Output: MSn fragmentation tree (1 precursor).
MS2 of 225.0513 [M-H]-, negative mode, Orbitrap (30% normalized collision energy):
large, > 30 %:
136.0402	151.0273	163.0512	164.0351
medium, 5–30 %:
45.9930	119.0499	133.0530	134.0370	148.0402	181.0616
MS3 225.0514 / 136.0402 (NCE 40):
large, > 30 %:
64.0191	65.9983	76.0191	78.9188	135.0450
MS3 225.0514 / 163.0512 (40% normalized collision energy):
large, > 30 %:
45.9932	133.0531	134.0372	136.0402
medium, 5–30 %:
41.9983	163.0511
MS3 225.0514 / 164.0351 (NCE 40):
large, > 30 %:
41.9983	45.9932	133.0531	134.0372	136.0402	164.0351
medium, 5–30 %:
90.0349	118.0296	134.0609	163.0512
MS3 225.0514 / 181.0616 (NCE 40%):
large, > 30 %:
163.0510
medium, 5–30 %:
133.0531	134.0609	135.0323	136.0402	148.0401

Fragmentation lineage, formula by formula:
C9H9N2O5-, minus C2H3NO3 gives C7H6NO2-
C9H9N2O5-, minus CH2O3 gives C8H7N2O2-
C9H9N2O5-, minus CH3NO2 gives C8H6NO3-
C9H9N2O5-, minus CO2 gives C8H9N2O3-
- Anyone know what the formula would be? C9H10N2O5
- Structural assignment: NC(Cc1ccc(O)c([N+](=O)[O-])c1)C(=O)O
- Give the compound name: 3-Nitro-L-tyrosine
